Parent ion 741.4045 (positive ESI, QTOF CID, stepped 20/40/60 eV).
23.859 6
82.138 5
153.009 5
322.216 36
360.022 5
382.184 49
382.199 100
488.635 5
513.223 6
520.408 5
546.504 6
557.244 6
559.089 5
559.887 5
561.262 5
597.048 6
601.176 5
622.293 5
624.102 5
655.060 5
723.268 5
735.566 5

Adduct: [2M+Na]+
Neutral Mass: 359.2070
Formula: C17H25N7O2
Name: 1-[2-(dimethylamino)pyrimidin-5-yl]-3-[(2R,3S)-2-(1-ethyl-1H-pyrazol-4-yl)oxan-3-yl]urea
Smiles: CCn1cc(C2OCCCC2NC(=O)Nc2cnc(N(C)C)nc2)cn1
